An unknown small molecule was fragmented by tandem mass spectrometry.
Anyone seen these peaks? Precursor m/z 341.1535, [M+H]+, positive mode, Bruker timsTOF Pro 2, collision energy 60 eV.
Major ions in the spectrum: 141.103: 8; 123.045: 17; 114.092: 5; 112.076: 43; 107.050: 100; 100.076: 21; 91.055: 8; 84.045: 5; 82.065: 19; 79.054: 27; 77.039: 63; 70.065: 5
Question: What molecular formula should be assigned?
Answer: C16H24N2O4S
Question: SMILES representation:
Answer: CCOc1ccc(S(=O)(=O)N2CC3OCCN(C)C3C2)c(C)c1
